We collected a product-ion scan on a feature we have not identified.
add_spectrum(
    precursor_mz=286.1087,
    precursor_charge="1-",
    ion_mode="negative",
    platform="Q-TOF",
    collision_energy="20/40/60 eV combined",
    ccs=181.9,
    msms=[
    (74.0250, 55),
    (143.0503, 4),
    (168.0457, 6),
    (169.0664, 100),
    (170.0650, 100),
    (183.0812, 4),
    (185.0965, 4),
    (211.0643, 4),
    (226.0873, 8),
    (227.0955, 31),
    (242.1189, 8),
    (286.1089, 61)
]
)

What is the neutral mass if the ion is [M-H]-? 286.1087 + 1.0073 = 287.1160 Da.
Candidates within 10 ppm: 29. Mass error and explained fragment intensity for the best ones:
C8H19ClFN5O3 -0.2 ppm, 67%
C7H19FN5O4P +0.4 ppm, 68%
C16H17NO4 +0.8 ppm, 69%
C10H18N5O3P +4.4 ppm, 69%
C9H14FN7O3 +6.1 ppm, 67%
Tie-break: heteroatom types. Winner C16H17NO4 (+0.8 ppm, RDBE 9); runner-up C10H18N5O3P needs more element kinds.
Annotated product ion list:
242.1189 C15H16NO2-, loss of carbon dioxide (CO2)
227.0955 C14H13NO2-, loss of C2H3O2
226.0873 C14H12NO2-, loss of acetic acid (C2H4O2)
211.0643 C13H9NO2-, loss of C3H7O2
185.0965 C13H13O-, loss of C3H3NO3
183.0812 C13H11O-, loss of C3H5NO3
169.0664 C12H9O-, loss of C4H7NO3
143.0503 C10H7O-, loss of C6H9NO3
74.0250 C2H4NO2-, loss of C14H12O2; glycinate
Suggested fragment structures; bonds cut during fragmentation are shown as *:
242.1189 *CNC(=O)C(C)c1ccc2cc(OC)ccc2c1
227.0955 *NC(=O)C(C)c1ccc2cc(OC)ccc2c1
226.0873 *NC(=O)C(C)c1ccc2cc(OC)ccc2c1
185.0965 *C(C)c1ccc2cc(OC)ccc2c1
Final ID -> COc1ccc2cc(C(C)C(=O)NCC(=O)O)ccc2c1 | C16H17NO4
